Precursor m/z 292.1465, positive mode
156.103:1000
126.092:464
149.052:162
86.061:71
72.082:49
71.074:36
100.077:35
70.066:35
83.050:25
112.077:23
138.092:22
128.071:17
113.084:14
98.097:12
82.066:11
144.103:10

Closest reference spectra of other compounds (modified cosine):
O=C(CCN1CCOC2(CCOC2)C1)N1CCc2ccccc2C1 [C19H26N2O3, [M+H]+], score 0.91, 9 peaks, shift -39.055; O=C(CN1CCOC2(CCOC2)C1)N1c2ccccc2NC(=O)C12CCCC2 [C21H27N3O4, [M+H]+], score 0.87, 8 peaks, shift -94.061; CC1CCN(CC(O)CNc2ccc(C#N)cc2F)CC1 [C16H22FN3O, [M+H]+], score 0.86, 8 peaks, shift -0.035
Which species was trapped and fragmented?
[M+H]+
Calc. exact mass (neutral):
291.1383
Formula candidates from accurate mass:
C10H21F4N3S (0.0 ppm), C17H22ClNO (+0.8 ppm), C15H18FN3O2 (+3.2 ppm), C12H22ClF4N (+5.3 ppm); 19 CHNOPSFCl formulas within 10 ppm
What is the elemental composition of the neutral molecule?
C15H18FN3O2
MS2 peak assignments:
156.103 C8H14NO2+, 149.052 C8H6FN2+, 126.092 C7H12NO+
Diagnostic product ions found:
100.077 = methylene-morpholinium
Structure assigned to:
9-[(4-fluoro-1H-1,3-benzodiazol-2-yl)methyl]-2,6-dioxa-9-azaspiro[4.5]decane
Suggested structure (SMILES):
Fc1cccc2[nH]c(CN3CCOC4(CCOC4)C3)nc12
MS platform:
Bruker timsTOF Pro 2
Collision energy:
40 eV
CCS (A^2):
167.0
